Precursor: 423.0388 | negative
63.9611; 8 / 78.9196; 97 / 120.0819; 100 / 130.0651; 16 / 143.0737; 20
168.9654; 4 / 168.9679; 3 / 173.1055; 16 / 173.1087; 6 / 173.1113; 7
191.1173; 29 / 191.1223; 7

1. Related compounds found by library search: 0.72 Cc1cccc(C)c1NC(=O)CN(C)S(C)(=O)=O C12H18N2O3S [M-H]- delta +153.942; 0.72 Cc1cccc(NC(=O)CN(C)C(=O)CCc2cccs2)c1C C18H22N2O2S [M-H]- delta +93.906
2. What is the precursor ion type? [M-H]-
3. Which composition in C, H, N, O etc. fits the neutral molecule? C18H21BrN2O3S
4. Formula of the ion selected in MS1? C18H20BrN2O3S-
5. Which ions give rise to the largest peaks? 191.1173 C11H15N2O-, 120.0819 C8H10N-, 78.9196 Br-
6. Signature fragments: 78.9196 = bromide
7. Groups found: amide; sulfonamide; benzene ring; aryl bromide
8. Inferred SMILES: Cc1cccc(C)c1NC(=O)CN(C)S(=O)(=O)Cc1cccc(Br)c1
9. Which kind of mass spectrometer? Bruker timsTOF Pro 2
10. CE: 60 eV
11. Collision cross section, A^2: 188.6
